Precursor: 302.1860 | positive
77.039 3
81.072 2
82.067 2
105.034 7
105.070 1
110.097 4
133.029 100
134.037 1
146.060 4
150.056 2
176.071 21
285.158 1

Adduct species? [M+H]+
From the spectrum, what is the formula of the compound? C17H23N3O2
Label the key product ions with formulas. 176.071 C10H10NO2+; 146.060 C9H8NO+; 133.029 C8H5O2+; 110.097 C7H12N+; 105.034 C7H5O+
Library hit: N-{5-azaspiro[3.4]octan-8-yl}-2,3,4,5-tetrahydro-1,4-benzoxazepine-9-carboxamide
Connectivity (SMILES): O=C(NC1CCNC12CCC2)c1cccc2c1OCCNC2
Instrument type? Bruker timsTOF Pro 2
Which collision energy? 40 eV
Collision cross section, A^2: 175.6
